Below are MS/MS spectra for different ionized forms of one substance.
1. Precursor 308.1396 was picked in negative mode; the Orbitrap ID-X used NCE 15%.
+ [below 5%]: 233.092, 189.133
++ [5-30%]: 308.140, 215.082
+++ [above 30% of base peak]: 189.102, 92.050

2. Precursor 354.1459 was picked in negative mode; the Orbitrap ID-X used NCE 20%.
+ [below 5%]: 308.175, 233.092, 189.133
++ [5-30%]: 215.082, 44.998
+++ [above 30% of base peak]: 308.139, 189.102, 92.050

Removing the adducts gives 309.1469 from 308.1396 as [M-H]-, 309.1477 from 354.1459 as [M+HCOO]-.
formula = C18H19N3O2
fragments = from the [M+HCOO]- precursor, 308.139 C18H18N3O2-, 215.082 C12H11N2O2-, 92.050 C6H6N-
smiles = Cc1ccc(NC(=O)Nc2ccccc2)cc1N1CCCC1=O
